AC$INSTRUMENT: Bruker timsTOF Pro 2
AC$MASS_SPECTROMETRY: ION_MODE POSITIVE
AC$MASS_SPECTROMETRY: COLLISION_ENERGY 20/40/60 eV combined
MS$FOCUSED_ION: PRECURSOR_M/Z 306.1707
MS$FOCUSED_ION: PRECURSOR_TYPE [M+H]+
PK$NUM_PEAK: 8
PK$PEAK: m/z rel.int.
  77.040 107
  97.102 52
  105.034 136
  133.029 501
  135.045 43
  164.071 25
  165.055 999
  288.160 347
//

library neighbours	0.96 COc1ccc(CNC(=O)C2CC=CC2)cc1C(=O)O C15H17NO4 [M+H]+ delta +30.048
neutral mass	305.1627
candidate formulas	C17H23NO4 (+2.3 ppm), C11H24N5O3P (+5.7 ppm), C15H20FN5O (-5.8 ppm), C8H22F3N7S (+8.1 ppm); 18 CHNOPSFCl formulas within 10 ppm
formula	C17H23NO4
neutral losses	H2O (water) to 288.160
smiles	COc1ccc(CNC(=O)C2CCCC(C)C2)cc1C(=O)O
